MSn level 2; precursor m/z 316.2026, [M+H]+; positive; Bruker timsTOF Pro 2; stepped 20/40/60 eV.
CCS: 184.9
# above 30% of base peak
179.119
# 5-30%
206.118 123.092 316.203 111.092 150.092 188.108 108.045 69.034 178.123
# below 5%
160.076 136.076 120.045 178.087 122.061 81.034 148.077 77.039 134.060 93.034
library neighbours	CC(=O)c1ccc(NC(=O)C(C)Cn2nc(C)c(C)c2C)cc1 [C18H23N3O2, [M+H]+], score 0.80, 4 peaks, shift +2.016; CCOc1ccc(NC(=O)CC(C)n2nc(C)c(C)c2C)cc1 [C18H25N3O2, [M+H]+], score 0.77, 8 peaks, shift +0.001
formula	C18H25N3O2
groups	amide; benzene ring; pyrazole
smiles	CCOc1ccc(NC(=O)C(C)Cn2nc(C)c(C)c2C)cc1
